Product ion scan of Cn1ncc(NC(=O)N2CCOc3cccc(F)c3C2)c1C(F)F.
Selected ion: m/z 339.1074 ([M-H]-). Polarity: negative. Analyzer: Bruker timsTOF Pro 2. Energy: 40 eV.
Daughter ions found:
BIG PEAKS at m/z 124.0325, 166.0672 [C9H9FNO-].
MID-SIZE PEAKS at m/z 111.0255 [C6H4FO-].
SMALL PEAKS at m/z 164.0519 [C9H7FNO-].
CCS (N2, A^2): 171.6
